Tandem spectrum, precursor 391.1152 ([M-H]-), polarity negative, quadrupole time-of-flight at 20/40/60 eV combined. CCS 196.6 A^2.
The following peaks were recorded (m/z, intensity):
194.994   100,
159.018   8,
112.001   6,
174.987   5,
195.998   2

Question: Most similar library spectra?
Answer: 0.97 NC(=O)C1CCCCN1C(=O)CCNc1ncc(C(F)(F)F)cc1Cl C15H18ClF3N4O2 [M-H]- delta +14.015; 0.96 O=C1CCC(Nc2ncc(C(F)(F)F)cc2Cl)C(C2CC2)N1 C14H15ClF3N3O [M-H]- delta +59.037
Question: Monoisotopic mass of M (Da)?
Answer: 392.1227
Question: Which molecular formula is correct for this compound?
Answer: C16H20ClF3N4O2
Question: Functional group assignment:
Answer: amide; pyridine; piperidine; trifluoromethyl; aryl chloride
Question: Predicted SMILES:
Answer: CNC(=O)C1CCCCN1C(=O)CCNc1ncc(C(F)(F)F)cc1Cl
Question: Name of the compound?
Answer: 1-(3-{[3-chloro-5-(trifluoromethyl)pyridin-2-yl]amino}propanoyl)-N-methylpiperidine-2-carboxamide
